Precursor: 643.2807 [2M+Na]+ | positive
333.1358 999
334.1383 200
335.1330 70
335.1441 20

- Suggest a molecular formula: C14H22N4O2S
- Key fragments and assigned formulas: 333.1358 C14H22N4NaO2S+
- MS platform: Bruker timsTOF Pro 2
- Collision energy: stepped 20/40/60 eV
- Collision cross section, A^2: 241.6
